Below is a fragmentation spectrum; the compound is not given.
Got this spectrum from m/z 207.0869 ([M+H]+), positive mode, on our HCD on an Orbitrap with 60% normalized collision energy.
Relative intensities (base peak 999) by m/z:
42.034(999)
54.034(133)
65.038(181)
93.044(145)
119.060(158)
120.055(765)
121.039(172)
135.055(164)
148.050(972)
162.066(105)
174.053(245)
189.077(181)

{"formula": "C9H10N4O2", "groups": "carboxylic acid, pyrazole", "smiles": "Cn1cc(-c2nn(C)cc2C(=O)O)cn1"}
